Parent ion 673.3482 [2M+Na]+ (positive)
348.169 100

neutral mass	325.1790
formula	C19H23N3O2
instrument	Bruker timsTOF Pro 2
collision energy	40 eV
ccs	263.2
